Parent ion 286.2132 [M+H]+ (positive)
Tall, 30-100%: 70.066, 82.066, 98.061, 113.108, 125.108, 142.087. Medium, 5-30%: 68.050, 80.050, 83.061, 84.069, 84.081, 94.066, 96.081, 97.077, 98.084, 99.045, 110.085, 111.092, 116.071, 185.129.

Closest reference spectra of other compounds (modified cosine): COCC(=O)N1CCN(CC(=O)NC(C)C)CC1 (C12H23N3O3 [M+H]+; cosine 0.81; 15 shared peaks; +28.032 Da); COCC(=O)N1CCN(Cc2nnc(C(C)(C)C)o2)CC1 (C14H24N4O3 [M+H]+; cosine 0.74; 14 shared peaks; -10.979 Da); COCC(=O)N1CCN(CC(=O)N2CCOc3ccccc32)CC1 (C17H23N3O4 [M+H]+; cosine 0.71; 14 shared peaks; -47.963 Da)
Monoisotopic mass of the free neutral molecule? 285.2052
What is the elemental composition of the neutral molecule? C14H27N3O3
Best-matching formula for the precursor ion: C14H28N3O3+
Putative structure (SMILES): COCC(=O)N1CCN(C(C)C(=O)NC(C)(C)C)CC1
Which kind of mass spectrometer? Bruker timsTOF Pro 2
Which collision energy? 60 eV
Collision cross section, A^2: 175.4
